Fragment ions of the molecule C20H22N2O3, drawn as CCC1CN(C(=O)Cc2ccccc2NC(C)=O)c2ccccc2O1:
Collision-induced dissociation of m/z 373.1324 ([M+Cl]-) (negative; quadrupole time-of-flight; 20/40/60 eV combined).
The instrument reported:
132.0452 100
174.0556 63
107.0379 6
